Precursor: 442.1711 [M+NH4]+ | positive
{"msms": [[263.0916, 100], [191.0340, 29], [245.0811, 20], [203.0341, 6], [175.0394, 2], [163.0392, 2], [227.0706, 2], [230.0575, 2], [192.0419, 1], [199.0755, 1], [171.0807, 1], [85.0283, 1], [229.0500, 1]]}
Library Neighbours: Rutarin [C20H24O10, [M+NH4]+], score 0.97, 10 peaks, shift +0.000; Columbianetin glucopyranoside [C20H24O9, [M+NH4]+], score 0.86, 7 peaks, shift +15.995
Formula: C20H24O10
Precursor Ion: C20H28NO10+
Fragments: 263.0916 C14H15O5+; 245.0811 C14H13O4+; 191.0340 C10H7O4+
Class: Furanocoumarins
Np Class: Shikimates and Phenylpropanoids > Coumarins
Name: Isorutarin
Smiles: CC(C)(OC1OC(CO)C(O)C(O)C1O)C1Cc2cc3ccc(=O)oc3c(O)c2O1
Instrument: Orbitrap ID-X
Collision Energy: NCE 15/20/60 merged
